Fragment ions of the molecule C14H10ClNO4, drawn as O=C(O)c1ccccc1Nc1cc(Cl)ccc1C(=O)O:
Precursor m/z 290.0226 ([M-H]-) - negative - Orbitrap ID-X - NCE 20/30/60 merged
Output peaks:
Big peaks, over 30%: m/z 44.998	202.042	246.032	290.021
Mid-size peaks, 5 to 30%: m/z 166.006	166.065
Small peaks, up to 5%: m/z 41.998	228.021
